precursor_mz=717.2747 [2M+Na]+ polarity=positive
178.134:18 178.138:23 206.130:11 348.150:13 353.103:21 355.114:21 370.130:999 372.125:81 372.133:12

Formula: C16H21N5O2S
Smiles: Cn1cc(C2CCN(CC(=O)Nc3sccc3C(N)=O)CC2)cn1
Instrument: Bruker timsTOF Pro 2
Collision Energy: 20/40/60 eV combined
Ccs: 267.0
